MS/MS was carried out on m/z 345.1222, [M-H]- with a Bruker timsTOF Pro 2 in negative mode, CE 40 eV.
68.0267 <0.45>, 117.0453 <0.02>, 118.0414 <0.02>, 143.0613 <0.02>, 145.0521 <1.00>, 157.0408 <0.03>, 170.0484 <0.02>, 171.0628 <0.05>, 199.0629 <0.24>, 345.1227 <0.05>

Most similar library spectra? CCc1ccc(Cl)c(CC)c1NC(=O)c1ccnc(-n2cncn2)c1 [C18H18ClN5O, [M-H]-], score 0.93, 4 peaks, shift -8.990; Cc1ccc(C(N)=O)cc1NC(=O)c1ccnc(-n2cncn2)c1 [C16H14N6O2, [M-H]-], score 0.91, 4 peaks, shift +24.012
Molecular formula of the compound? C17H14N8O
Canonical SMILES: Cn1cnnc1-c1cccc(NC(=O)c2ccnc(-n3cncn3)c2)c1
